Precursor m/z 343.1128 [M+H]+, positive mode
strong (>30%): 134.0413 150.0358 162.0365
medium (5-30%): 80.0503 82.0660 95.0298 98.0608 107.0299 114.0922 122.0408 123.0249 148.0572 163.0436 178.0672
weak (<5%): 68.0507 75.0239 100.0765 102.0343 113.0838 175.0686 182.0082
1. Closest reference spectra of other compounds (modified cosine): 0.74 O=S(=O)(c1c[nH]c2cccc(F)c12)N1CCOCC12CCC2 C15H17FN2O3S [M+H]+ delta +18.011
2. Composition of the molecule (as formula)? C15H19FN2O4S
3. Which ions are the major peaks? 182.0082 C8H5FNOS+, 163.0436 C6H11O3S+, 134.0413 C8H5FN+, 114.0922 C6H12NO+, 98.0608 C5H8NO+, 82.0660 C5H8N+
4. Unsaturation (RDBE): 7
5. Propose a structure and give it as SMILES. COCC1CC(OC)CN1S(=O)(=O)c1c[nH]c2cccc(F)c12
6. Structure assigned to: 4-fluoro-3-{[(2S,4S)-4-methoxy-2-(methoxymethyl)pyrrolidin-1-yl]sulfonyl}-1H-indole
7. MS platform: Bruker timsTOF Pro 2
8. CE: 60 eV
9. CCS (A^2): 167.0
